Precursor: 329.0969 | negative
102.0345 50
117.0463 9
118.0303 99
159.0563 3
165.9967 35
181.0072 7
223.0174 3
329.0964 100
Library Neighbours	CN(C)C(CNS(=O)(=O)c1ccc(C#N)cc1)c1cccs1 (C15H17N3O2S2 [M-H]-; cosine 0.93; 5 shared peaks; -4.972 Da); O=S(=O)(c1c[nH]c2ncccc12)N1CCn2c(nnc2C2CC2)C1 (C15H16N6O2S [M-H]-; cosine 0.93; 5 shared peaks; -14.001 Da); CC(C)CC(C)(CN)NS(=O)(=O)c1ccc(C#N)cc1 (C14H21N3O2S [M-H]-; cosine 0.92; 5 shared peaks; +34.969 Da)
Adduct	[M-H]-
Formula	C17H18N2O3S
Fragments	181.0072 C7H5N2O2S-; 165.9967 C7H4NO2S-; 102.0345 C7H4N-
Groups	alcohol, nitrile, sulfonamide, benzene ring
Name	4-cyano-N-(1-hydroxy-3-phenylbutan-2-yl)benzene-1-sulfonamide
Smiles	CC(c1ccccc1)C(CO)NS(=O)(=O)c1ccc(C#N)cc1
Instrument	Bruker timsTOF Pro 2
Collision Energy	stepped 20/40/60 eV
Ccs	173.8
